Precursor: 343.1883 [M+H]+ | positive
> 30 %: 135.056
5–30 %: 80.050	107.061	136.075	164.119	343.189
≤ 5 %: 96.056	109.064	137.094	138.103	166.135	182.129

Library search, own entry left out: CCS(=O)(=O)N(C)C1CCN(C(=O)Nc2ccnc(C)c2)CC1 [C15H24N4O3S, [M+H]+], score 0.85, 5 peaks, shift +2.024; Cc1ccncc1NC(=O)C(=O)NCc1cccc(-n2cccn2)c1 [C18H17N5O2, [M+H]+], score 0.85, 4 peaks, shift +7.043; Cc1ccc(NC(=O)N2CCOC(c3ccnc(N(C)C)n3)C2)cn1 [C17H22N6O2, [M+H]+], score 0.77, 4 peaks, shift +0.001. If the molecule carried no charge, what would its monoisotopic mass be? 342.1804. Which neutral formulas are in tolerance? C15H31ClO6 (+0.3 ppm), C19H25F3O2 (+1.0 ppm), C14H23FN6O3 (-1.6 ppm), C17H22N6O2 (+1.8 ppm), C13H30N2O6S (-4.2 ppm); 46 CHNOPSFCl formulas within 10 ppm. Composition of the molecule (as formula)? C17H22N6O2. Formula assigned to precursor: C17H23N6O2+. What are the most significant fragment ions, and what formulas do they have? 164.119 C9H14N3+, 135.056 C7H7N2O+, 80.050 C5H6N+. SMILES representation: CCn1nccc1N1CCCC(NC(=O)c2ccc(NC)nc2)C1=O. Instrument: Bruker timsTOF Pro 2. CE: 20/40/60 eV combined. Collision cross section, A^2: 184.2.
